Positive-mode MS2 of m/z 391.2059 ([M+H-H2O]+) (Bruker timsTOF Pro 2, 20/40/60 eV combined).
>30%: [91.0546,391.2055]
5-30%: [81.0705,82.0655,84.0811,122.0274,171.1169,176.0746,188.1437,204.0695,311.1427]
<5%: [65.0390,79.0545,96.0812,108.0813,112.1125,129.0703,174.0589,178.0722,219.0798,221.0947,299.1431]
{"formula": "C21H32N2O4S", "smiles": "CCS(=O)(=O)N1CCC(C(=O)N(Cc2ccccc2)CC2(O)CCCC2)CC1"}
